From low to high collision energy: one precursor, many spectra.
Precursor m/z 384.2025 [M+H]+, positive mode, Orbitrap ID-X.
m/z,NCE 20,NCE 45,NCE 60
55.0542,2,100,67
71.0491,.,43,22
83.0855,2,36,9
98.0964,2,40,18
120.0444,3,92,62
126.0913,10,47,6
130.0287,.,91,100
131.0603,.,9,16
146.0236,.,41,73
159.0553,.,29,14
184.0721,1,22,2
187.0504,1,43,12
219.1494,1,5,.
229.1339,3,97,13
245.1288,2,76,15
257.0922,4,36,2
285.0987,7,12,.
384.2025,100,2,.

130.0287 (C8H4NO+) becomes the base peak at high energy, while 384.2025 (C20H26N5O3+) holds that role at low energy.
Fragments	285.0987 C14H13N4O3+, 245.1288 C14H17N2O2+, 229.1339 C14H17N2O+, 187.0504 C10H7N2O2+, 159.0553 C9H7N2O+, 146.0236 C8H4NO2+, 131.0603 C8H7N2+, 130.0287 C8H4NO+
Formula	C20H25N5O3
Smiles	O=C(Nc1ccc(C(=O)N2CCCCCC2)cc1)c1cn(C2CCOC2)nn1
